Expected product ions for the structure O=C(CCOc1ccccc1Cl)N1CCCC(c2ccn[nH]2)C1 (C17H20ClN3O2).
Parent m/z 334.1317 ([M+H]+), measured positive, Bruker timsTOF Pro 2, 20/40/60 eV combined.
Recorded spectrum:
70.0655/12 = C4H8N+
81.0450/25 = C4H5N2+
83.0608/15 = C4H7N2+
111.0004/10 = C6H4Cl+
123.0924/21 = C7H11N2+
135.0924/22 = C8H11N2+
141.0108/16 = C7H6ClO+
150.1032/12 = C8H12N3+
152.1190/94 = C8H14N3+
188.1188/20 = C11H14N3+
206.1294/61 = C11H16N3O+
334.1322/100 = C17H21ClN3O2+
CCS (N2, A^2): 168.2
